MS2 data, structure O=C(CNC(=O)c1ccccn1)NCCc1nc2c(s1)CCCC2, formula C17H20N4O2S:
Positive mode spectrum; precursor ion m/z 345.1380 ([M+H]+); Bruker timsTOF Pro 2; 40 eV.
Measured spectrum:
78.034	58
106.029	116
135.056	288
138.038	26
154.069	203
166.069	999
183.096	105
